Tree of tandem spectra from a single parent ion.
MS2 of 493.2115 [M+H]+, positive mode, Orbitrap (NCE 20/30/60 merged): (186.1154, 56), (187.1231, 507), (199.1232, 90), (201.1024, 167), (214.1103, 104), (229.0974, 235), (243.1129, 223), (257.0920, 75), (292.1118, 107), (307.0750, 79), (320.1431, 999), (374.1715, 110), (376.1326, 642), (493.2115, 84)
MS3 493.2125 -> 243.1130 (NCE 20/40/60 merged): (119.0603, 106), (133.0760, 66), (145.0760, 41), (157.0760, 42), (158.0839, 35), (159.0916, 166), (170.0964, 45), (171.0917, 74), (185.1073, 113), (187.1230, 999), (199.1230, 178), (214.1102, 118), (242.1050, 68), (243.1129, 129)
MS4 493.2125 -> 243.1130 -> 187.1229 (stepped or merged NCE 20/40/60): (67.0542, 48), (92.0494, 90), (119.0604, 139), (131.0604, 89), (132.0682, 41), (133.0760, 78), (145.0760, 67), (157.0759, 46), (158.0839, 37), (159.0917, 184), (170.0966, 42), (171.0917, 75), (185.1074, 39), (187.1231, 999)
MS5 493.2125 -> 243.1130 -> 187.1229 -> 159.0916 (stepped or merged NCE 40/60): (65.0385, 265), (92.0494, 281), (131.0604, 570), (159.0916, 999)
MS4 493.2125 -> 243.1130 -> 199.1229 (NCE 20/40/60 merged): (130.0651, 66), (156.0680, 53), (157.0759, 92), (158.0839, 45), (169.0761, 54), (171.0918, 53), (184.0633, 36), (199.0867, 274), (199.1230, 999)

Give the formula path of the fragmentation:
C23H33N4O6S+ -(C9H18N2O4S)-> C14H15N2O2+ -(C2O2)-> C12H15N2+ -(C2H4)-> C10H11N2+
C23H33N4O6S+ -(C9H18N2O4S)-> C14H15N2O2+ -(CO2)-> C13H15N2+
1. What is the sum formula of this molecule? C23H32N4O6S
2. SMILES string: O=C(CN1C(=O)C2CCCCN2c2ccc(S(=O)(=O)N3CCCC3)cc21)NCC1COCCO1
